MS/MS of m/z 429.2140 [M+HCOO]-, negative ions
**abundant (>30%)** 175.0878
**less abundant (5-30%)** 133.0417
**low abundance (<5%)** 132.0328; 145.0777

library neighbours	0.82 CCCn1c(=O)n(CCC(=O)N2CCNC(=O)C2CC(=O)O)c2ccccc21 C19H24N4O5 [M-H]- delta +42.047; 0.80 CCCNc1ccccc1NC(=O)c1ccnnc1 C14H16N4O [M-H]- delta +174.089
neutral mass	384.2161
formula	C21H28N4O3
rdbe	10
smiles	CCCn1c(=O)n(CCC(=O)N2CCCC2C(=O)NC2CC2)c2ccccc21
instrument	Bruker timsTOF Pro 2
collision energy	20/40/60 eV combined
ccs	202.8
